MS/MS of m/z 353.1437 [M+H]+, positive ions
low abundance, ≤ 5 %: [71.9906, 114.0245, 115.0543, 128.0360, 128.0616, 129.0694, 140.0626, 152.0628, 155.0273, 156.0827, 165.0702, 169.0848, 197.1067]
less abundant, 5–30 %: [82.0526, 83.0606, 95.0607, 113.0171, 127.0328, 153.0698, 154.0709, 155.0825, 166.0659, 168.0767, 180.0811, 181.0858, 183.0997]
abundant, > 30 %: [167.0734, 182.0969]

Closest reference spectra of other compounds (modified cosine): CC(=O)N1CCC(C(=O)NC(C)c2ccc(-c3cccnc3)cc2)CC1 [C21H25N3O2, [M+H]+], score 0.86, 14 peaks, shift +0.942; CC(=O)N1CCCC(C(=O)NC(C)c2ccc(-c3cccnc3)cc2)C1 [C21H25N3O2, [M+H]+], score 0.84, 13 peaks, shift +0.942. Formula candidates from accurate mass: C19H20N4OS (+1.8 ppm), C21H21ClN2O (+6.2 ppm), C13H22ClF5N2O (+6.6 ppm), C12H21FN4O7 (-8.5 ppm), C12H25N4O4PS (+8.5 ppm); 78 CHNOPSFCl formulas within 10 ppm. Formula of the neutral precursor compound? C19H20N4OS. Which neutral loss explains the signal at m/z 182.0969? C6H9N3OS. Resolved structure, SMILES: c1cc(-c2ccncc2)ccc1C(C)NC(=O)CSc1nccn1C. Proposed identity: 2-[(1-methyl-1H-imidazol-2-yl)sulfanyl]-N-{1-[4-(pyridin-4-yl)phenyl]ethyl}acetamide. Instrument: Bruker timsTOF Pro 2. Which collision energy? 60 eV. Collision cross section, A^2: 195.9.
